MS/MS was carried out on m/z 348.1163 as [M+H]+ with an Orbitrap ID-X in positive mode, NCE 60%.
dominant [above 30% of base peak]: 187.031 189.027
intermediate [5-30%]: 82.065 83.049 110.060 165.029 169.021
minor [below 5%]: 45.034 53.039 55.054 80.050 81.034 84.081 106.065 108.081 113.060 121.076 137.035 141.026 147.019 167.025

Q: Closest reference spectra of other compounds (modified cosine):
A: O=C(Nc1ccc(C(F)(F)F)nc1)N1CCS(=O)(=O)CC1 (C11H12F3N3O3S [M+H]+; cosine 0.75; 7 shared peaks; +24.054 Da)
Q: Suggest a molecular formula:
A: C14H16F3N3O4
Q: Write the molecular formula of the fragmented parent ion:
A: C14H17F3N3O4+
Q: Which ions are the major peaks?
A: 189.027 C7H4F3N2O+; 169.021 C7H3F2N2O+; 110.060 C6H8NO+
Q: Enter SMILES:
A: COCC1(C(=O)O)CCN(C(=O)Nc2ccc(C(F)(F)F)nc2)C1
